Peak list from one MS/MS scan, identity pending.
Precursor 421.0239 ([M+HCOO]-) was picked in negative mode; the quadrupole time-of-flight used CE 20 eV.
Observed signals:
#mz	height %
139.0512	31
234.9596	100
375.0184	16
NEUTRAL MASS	376.0260
PRECURSOR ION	C16H13ClF3N2O4S-
FRAGMENTS	375.0184 C15H11ClF3N2O2S-; 234.9596 C9H3ClF3S-; 139.0512 C6H7N2O2-
NEUTRAL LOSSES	CH2O2 (formic acid from the adduct) to 375.0184
FORMULA	C15H12ClF3N2O2S
RDBE	9
GROUPS	amide, benzene ring, pyrrolidine, thiophene, trifluoromethyl, aryl chloride
SMILES	NC(=O)C1CCN(C(=O)c2sc3cc(C(F)(F)F)ccc3c2Cl)C1
